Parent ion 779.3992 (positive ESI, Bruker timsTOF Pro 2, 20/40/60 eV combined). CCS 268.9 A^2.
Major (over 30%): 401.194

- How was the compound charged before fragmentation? [2M+Na]+
- Molecular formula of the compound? C22H26N4O2
